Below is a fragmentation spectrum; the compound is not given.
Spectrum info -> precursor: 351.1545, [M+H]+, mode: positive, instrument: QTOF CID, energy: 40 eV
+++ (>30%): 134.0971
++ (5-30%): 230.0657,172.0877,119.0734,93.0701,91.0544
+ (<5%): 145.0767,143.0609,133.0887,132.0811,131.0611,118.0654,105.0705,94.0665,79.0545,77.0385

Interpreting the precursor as [M+H]+ gives M = 351.1545 - 1.0073, i.e. 350.1472 Da.
Candidates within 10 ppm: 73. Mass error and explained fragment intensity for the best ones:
C16H17F3N6 +1.6 ppm, 100%
C17H22N2O6 -1.6 ppm, 100%
C13H19ClN10 -3.0 ppm, 100%
C18H26N2OS2 -4.1 ppm, 100%
C18H18N6O2 -5.4 ppm, 100%
Tied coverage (C16H17F3N6 / C17H22N2O6). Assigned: C16H17F3N6 | +1.6 ppm | RDBE 10
Fragment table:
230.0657 C8H7F3N5+, loss of C8H11N
134.0971 C9H12N+, loss of C7H6F3N5
118.0654 C8H8N+, loss of C8H10F3N5
93.0701 C7H9+, loss of C9H9F3N6
91.0544 C7H7+, loss of C9H11F3N6; benzyl/tropylium
Observed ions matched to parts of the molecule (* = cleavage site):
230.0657 *CN(C)c1nc(C(F)(F)F)nc2[nH]cnc12
134.0971 *Cc1cccc(N(C)C)c1
118.0654 *c1cccc(N(C)C)c1
93.0701 *Cc1cccc(*)c1
On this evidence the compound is N-{[3-(dimethylamino)phenyl]methyl}-N-methyl-2-(trifluoromethyl)-9H-purin-6-amine (C16H17F3N6), SMILES CN(C)c1cccc(CN(C)c2nc(C(F)(F)F)nc3[nH]cnc23)c1.
